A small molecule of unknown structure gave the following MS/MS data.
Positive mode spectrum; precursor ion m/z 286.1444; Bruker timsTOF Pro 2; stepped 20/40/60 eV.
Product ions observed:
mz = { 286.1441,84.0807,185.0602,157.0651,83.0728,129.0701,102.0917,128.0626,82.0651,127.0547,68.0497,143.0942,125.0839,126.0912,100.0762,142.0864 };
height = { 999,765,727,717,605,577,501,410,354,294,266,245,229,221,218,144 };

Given [M+H]+, one obtains M = 286.1444 - 1.0073 = 285.1371 Da.
The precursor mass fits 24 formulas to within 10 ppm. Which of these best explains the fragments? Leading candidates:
C8H21FN5O3P +1.8 ppm, 100%
C17H19NO3 +2.2 ppm, 100%
C7H17F2N7O3 +3.6 ppm, 93%
C8H24N5O2PS -6.0 ppm, 88%
C10H16FN7O2 +7.6 ppm, 95%
Tied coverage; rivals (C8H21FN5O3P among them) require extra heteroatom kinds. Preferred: C17H19NO3, +2.2 ppm, RDBE 9.
Top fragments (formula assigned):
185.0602 C12H9O2+, loss of C5H11NO
157.0651 C11H9O+, loss of C6H11NO2
129.0701 C10H9+, loss of C7H11NO3
128.0626 C10H8+, loss of C7H12NO3
127.0547 C10H7+, loss of C7H13NO3
102.0917 C5H12NO+, loss of C12H8O2
84.0807 C5H10N+, loss of C12H10O3; tetrahydropyridinium (piperidine type)
83.0728 C5H9N+, loss of C12H11O3
82.0651 C5H8N+, loss of C12H12O3
Correct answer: O=C(COc1cccc2ccccc12)N1CCCC(O)C1 with formula C17H19NO3
